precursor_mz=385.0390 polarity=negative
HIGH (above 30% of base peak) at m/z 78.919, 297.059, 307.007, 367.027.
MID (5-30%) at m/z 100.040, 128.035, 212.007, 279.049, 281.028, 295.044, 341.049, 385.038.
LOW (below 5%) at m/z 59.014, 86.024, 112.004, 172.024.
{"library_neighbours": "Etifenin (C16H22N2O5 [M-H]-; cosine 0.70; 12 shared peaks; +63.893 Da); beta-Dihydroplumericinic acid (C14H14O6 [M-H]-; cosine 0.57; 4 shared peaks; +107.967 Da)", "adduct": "[M-H]-", "formula": "C15H19BrN2O5", "diagnostic_ions": "78.919 = bromide; 59.014 = acetate or sugar cross-ring ion", "class": "Carboxylic acids and derivatives / Amino acids, peptides, and analogues", "groups": "carboxylic acid; amide; tertiary amine; benzene ring; aryl bromide", "smiles": "Cc1cc(C)c(NC(=O)CN(CC(=O)O)CC(=O)O)c(C)c1Br", "name": "Mebrofenin", "instrument": "Orbitrap ID-X", "collision_energy": "30% (normalized)"}
